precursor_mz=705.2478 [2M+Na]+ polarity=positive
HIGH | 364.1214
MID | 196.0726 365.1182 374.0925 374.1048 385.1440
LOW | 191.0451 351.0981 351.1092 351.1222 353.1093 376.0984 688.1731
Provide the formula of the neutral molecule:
C16H23NO5S
Determine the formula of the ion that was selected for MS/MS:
C32H46N2NaO10S2+
Functional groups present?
carboxylic acid; sulfonamide; benzene ring; morpholine
Translate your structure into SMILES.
CC1OCCN(S(=O)(=O)c2ccc(C(C)(C)C(=O)O)cc2)C1C
Instrument:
Bruker timsTOF Pro 2
Energy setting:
20/40/60 eV combined
CCS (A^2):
253.8
